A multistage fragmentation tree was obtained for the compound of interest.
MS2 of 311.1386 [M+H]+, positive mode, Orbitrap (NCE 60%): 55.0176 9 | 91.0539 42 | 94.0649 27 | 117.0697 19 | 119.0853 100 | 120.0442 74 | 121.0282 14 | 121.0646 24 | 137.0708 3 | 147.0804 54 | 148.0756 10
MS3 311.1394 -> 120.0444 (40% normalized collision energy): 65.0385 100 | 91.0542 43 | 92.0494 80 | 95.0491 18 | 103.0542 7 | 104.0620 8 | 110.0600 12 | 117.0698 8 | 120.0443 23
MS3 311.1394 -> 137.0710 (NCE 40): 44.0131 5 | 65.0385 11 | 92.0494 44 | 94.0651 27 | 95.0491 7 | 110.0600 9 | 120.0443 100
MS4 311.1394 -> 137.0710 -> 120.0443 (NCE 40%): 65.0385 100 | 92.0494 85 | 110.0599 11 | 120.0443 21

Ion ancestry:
C18H19N2O3+ -(C11H13NO2)-> C7H6NO+
C18H19N2O3+ -(C11H10O2)-> C7H9N2O+ -(H3N)-> C7H6NO+
{"formula": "C18H18N2O3", "smiles": "Cc1ccc2c(c1)CCC(C(=O)Nc1ccc(C(N)=O)cc1)O2"}
